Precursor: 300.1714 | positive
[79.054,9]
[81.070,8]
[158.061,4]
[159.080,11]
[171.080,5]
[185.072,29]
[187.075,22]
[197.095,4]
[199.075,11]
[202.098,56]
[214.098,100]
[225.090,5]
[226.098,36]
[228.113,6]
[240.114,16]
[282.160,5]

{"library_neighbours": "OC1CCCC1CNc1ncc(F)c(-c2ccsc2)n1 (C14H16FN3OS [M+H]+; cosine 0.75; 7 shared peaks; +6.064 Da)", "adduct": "[M+H]+", "formula": "C17H21N3O2", "fragments": "226.098 C13H12N3O+, 214.098 C12H12N3O+, 202.098 C11H12N3O+", "groups": "alcohol; methoxy; benzene ring; pyrimidine", "smiles": "C=CCC(CO)CNc1nccc(-c2ccc(OC)cc2)n1", "instrument": "Bruker timsTOF Pro 2", "collision_energy": "40 eV", "ccs": "174.7"}
